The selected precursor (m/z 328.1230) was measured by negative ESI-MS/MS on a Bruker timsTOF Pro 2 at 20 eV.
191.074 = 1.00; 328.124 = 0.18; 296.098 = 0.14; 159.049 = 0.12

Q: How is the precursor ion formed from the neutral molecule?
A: [M-H]-
Q: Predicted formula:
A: C15H23NO5S
Q: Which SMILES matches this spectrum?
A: COC(CS(=O)(=O)Nc1c(O)cccc1CO)C1CCCC1
